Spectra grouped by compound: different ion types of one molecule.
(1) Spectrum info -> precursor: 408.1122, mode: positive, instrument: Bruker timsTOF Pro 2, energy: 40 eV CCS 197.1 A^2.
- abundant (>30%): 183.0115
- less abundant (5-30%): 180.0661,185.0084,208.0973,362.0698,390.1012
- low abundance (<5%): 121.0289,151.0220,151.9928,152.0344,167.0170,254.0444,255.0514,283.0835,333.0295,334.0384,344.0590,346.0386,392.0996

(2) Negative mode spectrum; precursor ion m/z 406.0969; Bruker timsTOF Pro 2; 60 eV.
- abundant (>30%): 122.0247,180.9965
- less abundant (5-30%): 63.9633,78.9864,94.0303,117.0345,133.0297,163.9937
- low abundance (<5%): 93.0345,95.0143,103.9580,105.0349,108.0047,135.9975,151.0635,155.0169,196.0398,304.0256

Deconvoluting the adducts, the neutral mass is 407.1049 from 408.1122 as [M+H]+, 407.1042 from 406.0969 as [M-H]-.
{"formula": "C19H21NO7S", "fragments": "from the [M+H]+ precursor, 390.1012 C19H20NO6S+; 362.0698 C17H16NO6S+; 208.0973 C11H14NO3+; 183.0115 C8H7O3S+; 180.0661 C9H10NO3+", "smiles": "CCOc1cc(NC(=O)c2ccccc2S(C)(=O)=O)c(C(=O)O)cc1OCC"}
